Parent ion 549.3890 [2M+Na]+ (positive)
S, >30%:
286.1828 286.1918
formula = C15H25N3O
instrument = Bruker timsTOF Pro 2
collision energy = 20 eV
ccs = 237.9
